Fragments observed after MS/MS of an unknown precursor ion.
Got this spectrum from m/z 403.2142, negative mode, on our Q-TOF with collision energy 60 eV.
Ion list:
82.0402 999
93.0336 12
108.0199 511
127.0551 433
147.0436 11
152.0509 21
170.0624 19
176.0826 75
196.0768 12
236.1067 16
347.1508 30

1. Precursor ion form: [M-H]-
2. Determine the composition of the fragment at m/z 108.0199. C4H2N3O-
3. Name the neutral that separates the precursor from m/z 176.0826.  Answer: C15H17NO
4. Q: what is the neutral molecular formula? C24H28N4O2
5. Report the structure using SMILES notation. CC(C)(C)n1ccc(NC(=O)C2CCN(C(=O)c3cccc4ccccc34)CC2)n1
